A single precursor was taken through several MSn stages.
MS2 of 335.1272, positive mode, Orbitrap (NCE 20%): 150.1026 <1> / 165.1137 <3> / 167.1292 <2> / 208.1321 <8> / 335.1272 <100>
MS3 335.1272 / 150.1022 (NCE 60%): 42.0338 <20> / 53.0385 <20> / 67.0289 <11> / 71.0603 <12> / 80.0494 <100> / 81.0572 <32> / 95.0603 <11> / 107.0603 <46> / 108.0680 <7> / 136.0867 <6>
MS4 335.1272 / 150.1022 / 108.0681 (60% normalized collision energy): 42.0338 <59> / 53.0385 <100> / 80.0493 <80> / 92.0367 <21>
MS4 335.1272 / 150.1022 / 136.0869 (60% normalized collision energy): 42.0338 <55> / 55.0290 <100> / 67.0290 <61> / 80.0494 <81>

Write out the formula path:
C16H20ClN4O2+, minus C8H8ClNO2 gives C8H12N3+, minus C2H4N gives C6H8N2+
C16H20ClN4O2+, minus C8H8ClNO2 gives C8H12N3+, minus CH2 gives C7H10N3+
Q: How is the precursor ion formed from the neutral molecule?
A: [M+H]+
Q: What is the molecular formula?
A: C16H19ClN4O2
Q: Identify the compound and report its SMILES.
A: Cc1cc(CNC(=O)COc2ccc(Cl)cc2)nc(N(C)C)n1
